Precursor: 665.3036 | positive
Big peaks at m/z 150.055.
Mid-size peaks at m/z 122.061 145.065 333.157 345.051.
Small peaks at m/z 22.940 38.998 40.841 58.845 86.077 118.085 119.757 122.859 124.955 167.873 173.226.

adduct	[2M+H]+
formula	C16H20N4O4
fragments	150.055 C8H8NO2+; 122.061 C7H8NO+
rdbe	9
name	3-methoxy-2-[(2R,4S)-4-methoxy-2-(3-methyl-1,2,4-oxadiazol-5-yl)pyrrolidine-1-carbonyl]-5-methylpyridine
smiles	COc1cc(C)cnc1C(=O)N1CC(OC)CC1c1nc(C)no1
instrument	Bruker timsTOF Pro 2
collision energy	60 eV
ccs	239.9
